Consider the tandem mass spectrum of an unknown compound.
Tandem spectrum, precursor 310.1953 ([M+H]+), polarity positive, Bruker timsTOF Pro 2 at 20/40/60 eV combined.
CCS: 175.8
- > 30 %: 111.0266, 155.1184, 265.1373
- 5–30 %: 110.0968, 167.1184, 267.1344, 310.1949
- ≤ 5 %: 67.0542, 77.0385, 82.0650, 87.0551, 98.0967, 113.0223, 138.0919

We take [M+H]+, so the intact neutral weighs 310.1953 - 1.0073 = 309.1880 Da.
Formula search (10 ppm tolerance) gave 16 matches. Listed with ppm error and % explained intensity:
C16H27N3OS +1.7 ppm, 96%
C14H29FNO3P +3.6 ppm, 51%
C13H25F2N3O3 +5.3 ppm, 68%
Highest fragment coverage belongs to C16H27N3OS, which deviates by +1.7 ppm and has RDBE 5.
Annotated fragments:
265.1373 C14H21N2OS+, loss of dimethylamine or ethylamine (C2H7N)
167.1184 C9H15N2O+, loss of C7H13NS
155.1184 C8H15N2O+, loss of C8H13NS
111.0266 C6H7S+, loss of C10H21N3O
110.0968 C7H12N+, loss of C9H16N2OS
77.0385 C6H5+, loss of C10H23N3OS
Fragment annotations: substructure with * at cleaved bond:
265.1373 *CC1CCN(CC(=O)NCc2sccc2C)CC1
111.0266 *Cc1sccc1C
110.0968 *CC1CCN(C*)CC1
Taken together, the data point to Cc1ccsc1CNC(=O)CN1CCC(CN(C)C)CC1 (C16H27N3OS).
